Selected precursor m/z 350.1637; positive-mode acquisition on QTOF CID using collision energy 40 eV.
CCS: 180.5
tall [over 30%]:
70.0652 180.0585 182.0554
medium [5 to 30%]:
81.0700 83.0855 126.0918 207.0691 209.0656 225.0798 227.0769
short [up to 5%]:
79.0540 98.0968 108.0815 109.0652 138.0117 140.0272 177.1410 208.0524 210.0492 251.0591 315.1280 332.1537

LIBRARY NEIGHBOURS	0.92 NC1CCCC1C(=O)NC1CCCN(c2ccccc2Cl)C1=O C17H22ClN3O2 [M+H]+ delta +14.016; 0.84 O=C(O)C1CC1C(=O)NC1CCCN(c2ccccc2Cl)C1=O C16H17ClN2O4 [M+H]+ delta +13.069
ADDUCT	[M+H]+
NEUTRAL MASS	349.1557
FORMULA	C18H24ClN3O2
FRAGMENTS	225.0798 C11H14ClN2O+, 207.0691 C11H12ClN2+, 180.0585 C10H11ClN+, 126.0918 C7H12NO+, 70.0652 C4H8N+
RDBE	8
SMILES	NC1CCCC(C(=O)NC2CCCN(c3ccccc3Cl)C2=O)C1
